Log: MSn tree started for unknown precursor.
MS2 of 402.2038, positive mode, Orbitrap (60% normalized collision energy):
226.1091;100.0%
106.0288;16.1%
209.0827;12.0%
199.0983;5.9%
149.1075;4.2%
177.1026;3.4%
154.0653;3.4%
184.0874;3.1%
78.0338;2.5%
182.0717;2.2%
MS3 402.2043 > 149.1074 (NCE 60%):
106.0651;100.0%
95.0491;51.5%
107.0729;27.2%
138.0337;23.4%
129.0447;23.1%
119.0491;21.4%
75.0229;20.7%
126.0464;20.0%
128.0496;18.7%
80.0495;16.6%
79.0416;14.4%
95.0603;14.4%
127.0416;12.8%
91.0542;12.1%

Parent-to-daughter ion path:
C22H24N7O+ -(C13H11N5O)-> C9H13N2+
Q: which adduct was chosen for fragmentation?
[M+H]+
Which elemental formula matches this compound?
C22H23N7O
Structure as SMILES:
Cc1ccc(-c2nn(C(C)(C)CNC(=O)c3ccncc3)c3ncnc(N)c23)cc1
